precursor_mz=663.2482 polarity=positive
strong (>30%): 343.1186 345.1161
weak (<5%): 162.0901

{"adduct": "[2M+Na]+", "neutral_mass": "320.1292", "formula": "C17H21ClN2O2", "precursor_ion": "C34H42Cl2N4NaO4+", "groups": "urea; benzene ring; pyrrolidine; aryl chloride", "smiles": "CC(NC(=O)N1CC2C3CCC(O3)C2C1)c1cccc(Cl)c1", "name": "N-[1-(3-chlorophenyl)ethyl]-10-oxa-4-azatricyclo[5.2.1.0,2,6]decane-4-carboxamide", "instrument": "Bruker timsTOF Pro 2", "collision_energy": "40 eV", "ccs": "239.4"}
